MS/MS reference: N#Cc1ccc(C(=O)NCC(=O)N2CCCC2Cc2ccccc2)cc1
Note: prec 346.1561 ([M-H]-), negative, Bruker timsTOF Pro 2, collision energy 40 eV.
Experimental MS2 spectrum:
99.021 31
102.035 100
141.046 51
159.058 8
185.035 10
243.115 13
